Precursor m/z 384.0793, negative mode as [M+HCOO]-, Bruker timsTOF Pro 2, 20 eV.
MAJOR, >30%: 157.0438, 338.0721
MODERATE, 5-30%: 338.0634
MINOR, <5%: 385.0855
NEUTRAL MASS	339.0808
PRECURSOR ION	C16H19ClN3O4S-
FORMULA	C15H18ClN3O2S
SMILES	COCc1nc(CNC(=O)NC(C)c2ccc(Cl)cc2)cs1
NAME	1-[(1R)-1-(4-chlorophenyl)ethyl]-3-{[2-(methoxymethyl)-1,3-thiazol-4-yl]methyl}urea
